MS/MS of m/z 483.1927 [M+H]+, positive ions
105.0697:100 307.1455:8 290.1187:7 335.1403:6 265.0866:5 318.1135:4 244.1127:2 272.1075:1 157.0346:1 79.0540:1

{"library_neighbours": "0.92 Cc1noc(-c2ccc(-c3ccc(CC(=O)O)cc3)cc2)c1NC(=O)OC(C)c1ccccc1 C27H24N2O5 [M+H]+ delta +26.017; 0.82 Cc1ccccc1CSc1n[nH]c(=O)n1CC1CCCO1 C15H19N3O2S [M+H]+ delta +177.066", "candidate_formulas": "C22H24ClFN10 (-0.8 ppm), C29H26N2O5 (+2.6 ppm), C19H25ClF2N10O (-3.1 ppm); 152 CHNOPSFCl formulas within 5 ppm", "formula": "C29H26N2O5", "groups": "carboxylic acid, carbamate, benzene ring", "smiles": "Cc1noc(-c2ccc(-c3ccc(C4(C(=O)O)CC4)cc3)cc2)c1NC(=O)OC(C)c1ccccc1", "instrument": "Orbitrap ID-X", "collision_energy": "NCE 30"}
